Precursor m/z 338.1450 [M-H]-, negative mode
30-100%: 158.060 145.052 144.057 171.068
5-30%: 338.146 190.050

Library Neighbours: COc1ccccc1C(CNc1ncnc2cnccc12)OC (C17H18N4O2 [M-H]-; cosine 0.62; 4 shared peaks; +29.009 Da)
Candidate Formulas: C12H20F3N5O3 (+1.3 ppm), C18H21N5S (+1.5 ppm), C10H22F5N5S (+2.0 ppm), C7H21ClF3N9O (+3.9 ppm), C17H26ClN3S (-3.9 ppm); 20 CHNOPSFCl formulas within 5 ppm
Formula: C18H21N5S
Groups: tertiary amine; pyridine; piperidine; thiophene; pyrimidine
Smiles: c1csc(C2CCN(CCNc3ncnc4cnccc34)CC2)c1
Instrument: Orbitrap ID-X
Collision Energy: NCE 60%
